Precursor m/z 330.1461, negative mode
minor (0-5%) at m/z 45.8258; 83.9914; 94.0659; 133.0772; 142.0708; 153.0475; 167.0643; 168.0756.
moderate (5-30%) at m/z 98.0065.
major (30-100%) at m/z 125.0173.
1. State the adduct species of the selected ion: [M-H]-
2. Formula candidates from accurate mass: C15H23F2N3OS (+1.2 ppm), C14H28ClF2NOS (-4.4 ppm), C12H21F4N3O3 (+4.4 ppm); 44 CHNOPSFCl formulas within 10 ppm
3. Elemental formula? C15H23F2N3OS
4. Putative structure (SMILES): Cc1nc(CC(C)C)c(NC(=O)N2CCCC(F)(F)CC2)s1
5. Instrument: Bruker timsTOF Pro 2
6. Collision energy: 60 eV
7. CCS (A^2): 177.9
